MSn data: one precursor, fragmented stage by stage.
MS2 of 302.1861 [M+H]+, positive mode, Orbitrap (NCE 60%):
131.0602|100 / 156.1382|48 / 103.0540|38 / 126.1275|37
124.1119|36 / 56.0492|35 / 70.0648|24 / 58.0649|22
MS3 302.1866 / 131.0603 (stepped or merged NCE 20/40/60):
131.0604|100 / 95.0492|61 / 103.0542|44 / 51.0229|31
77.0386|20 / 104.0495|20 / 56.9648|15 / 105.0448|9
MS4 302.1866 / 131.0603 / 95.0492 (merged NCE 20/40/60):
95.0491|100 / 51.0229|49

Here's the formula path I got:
C17H24N3O2+, minus C9H17NO2 gives C8H7N2+
Formula	C17H23N3O2
Smiles	c1c2ccccc2nn1CC(=O)N1CCC(CC)(CO)CC1
